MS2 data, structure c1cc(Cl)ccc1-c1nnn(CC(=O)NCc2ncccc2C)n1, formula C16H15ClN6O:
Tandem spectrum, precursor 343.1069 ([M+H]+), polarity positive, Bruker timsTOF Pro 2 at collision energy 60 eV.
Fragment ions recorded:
LARGE [above 30% of base peak]: m/z 79.054 [C6H7+] 106.065 [C7H8N+]
MEDIUM [5-30%]: m/z 77.039 [C6H5+] 78.036 111.000 [C6H4Cl+] 138.011
SMALL [below 5%]: m/z 65.039 92.049 [C6H6N+] 93.056 [C6H7N+] 121.076 [C7H9N2+] 133.077
Collision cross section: 184.7
